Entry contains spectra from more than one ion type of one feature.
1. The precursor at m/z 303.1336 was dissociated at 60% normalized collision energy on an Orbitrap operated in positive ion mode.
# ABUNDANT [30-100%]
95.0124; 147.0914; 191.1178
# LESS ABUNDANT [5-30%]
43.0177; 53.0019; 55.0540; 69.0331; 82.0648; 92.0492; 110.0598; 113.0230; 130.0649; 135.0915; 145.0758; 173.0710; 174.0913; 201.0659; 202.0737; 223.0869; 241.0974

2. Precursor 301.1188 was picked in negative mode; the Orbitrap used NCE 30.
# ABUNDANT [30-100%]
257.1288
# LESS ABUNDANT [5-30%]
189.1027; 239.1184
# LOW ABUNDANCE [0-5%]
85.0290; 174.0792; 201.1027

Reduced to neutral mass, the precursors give 302.1263 from 303.1336 as [M+H]+; 302.1261 from 301.1188 as [M-H]-.
- Which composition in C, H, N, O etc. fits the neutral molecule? C16H18N2O4
- Identify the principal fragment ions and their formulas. from the [M-H]- precursor, 257.1288 C15H17N2O2-; 239.1184 C15H15N2O-; 201.1027 C12H13N2O-; 189.1027 C11H13N2O-; 85.0290 C4H5O2-
- Annotated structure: O=C1CCCCN1c1cccc(NC(=O)C2(C(=O)O)CC2)c1
